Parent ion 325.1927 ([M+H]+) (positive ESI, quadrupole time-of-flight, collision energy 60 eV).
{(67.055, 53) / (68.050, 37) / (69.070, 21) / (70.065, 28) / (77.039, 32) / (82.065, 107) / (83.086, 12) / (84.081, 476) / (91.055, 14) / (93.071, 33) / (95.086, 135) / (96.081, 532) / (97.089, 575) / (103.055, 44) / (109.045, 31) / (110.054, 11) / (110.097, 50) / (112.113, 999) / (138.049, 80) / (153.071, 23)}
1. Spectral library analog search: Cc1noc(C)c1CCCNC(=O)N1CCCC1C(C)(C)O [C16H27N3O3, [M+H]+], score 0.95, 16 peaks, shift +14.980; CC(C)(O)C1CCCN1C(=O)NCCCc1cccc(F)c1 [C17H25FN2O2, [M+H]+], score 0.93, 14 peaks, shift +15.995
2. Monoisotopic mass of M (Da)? 324.1849
3. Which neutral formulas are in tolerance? C17H25FN2O3 (+1.6 ppm), C12H29ClN6S (-2.7 ppm), C12H28N4O4S (+7.1 ppm); 27 CHNOPSFCl formulas within 10 ppm
4. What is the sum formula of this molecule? C17H25FN2O3
5. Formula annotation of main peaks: 112.113 C7H14N+, 97.089 C6H11N+, 96.081 C6H10N+, 95.086 C7H11+, 84.081 C5H10N+
6. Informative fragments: 109.045 = fluorobenzyl, 77.039 = phenyl
7. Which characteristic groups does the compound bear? alcohol, methoxy, urea, benzene ring, pyrrolidine, aryl fluoride
8. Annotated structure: COc1cc(CCNC(=O)N2CCCC2C(C)(C)O)ccc1F
